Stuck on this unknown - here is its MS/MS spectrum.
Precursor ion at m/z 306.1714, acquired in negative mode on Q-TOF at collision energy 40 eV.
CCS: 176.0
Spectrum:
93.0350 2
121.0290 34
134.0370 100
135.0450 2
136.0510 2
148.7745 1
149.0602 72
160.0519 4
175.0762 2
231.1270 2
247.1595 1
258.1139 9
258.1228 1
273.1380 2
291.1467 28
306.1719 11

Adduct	[M-H]-
Formula	C17H25NO4
Smiles	COc1ccc(CCC2CCCCN2CC(=O)O)cc1OC
